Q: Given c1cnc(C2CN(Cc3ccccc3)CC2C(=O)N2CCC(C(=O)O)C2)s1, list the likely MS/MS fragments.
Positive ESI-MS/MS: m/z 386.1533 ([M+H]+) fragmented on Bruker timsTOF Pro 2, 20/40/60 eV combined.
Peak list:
idx,mass/charge,Height
1,91.0546,71
2,116.0710,4
3,120.0812,12
4,124.0219,27
5,151.0326,3
6,152.0169,68
7,179.0274,3
8,267.0801,16
9,271.0901,9
10,386.1546,100
